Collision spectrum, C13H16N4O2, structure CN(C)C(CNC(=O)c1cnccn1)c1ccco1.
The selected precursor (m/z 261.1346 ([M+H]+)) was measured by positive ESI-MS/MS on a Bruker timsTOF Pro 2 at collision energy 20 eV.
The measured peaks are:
79.029 23
81.034 205
107.024 60
188.083 112
198.067 348
216.077 999
CCS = 156.7
